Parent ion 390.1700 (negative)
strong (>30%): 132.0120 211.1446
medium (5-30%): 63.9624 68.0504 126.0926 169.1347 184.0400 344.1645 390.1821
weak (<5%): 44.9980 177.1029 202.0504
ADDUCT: [M+HCOO]-
NEUTRAL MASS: 345.1722
CANDIDATE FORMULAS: C14H29ClFNO5 (-0.1 ppm), C13H29FNO6P (+0.4 ppm), C10H28ClN7O2S (+1.2 ppm), C15H27N3O4S (-1.2 ppm), C23H23NO2 (-3.1 ppm); 23 CHNOPSFCl formulas within 5 ppm
FORMULA: C15H27N3O4S
FRAGMENTS: 344.1645 C15H26N3O4S-; 211.1446 C11H19N2O2-; 132.0120 C4H6NO2S-
GROUPS: amide, lactam, sulfonamide, piperazine
SMILES: CC(C)N1C(=O)CN(C(=O)CC2(C)CCS(=O)(=O)N2)CC1(C)C
INSTRUMENT: Orbitrap ID-X
COLLISION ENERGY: NCE 20/30/60 merged
